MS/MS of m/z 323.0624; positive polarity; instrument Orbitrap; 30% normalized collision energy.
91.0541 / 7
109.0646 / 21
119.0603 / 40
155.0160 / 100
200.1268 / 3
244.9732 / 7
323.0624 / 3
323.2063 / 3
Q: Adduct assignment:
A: [M+H]+
Q: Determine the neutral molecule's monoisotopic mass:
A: 322.0543
Q: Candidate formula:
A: C15H15ClN2O2S
Q: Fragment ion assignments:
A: 155.0160 C7H7O2S+; 119.0603 C7H7N2+; 91.0541 C7H7+
Q: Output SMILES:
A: C(=NC)(NS(=O)(=O)c1ccc(C)cc1)c1ccc(Cl)cc1
